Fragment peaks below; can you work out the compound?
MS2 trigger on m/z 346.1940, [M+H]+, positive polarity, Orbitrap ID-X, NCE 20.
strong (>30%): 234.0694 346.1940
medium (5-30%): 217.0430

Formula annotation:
C19H27N3OS
Functional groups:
amide; thioether; benzene ring; imidazole
Connectivity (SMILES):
CC(C)(C)CC(C)(C)NC(=O)CSc1ncc(-c2ccccc2)[nH]1
